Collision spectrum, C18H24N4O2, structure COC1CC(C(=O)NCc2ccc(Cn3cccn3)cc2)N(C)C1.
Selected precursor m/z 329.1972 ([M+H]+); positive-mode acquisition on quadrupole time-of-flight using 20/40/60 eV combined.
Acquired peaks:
329.198:264 261.161:169 171.092:27 114.092:999 82.065:856 67.042:49
